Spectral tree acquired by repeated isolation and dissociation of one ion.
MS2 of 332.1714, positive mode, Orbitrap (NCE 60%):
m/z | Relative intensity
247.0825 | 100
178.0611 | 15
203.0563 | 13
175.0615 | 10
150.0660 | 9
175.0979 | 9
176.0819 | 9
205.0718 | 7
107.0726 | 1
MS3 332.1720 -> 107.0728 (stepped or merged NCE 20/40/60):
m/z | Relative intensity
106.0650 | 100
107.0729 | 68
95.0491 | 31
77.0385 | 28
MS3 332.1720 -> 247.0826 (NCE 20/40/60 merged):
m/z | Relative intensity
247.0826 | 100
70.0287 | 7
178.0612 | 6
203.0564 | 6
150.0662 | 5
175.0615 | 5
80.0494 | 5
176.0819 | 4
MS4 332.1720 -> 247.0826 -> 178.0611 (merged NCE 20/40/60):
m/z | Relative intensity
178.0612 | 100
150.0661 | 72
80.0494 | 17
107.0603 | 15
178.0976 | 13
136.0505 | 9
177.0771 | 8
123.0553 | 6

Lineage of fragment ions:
C16H22N5O3+ -(C5H11N)-> C11H11N4O3+
adduct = [M+H]+
formula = C16H21N5O3
smiles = Cc1cn2c(nc3c2c(=O)n(CCN2CCCCC2)c(=O)n3C)o1
name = 1,7-dimethyl-3-(2-(piperidin-1-yl)ethyl)oxazolo[2,3-f]purine-2,4(1H,3H)-dione
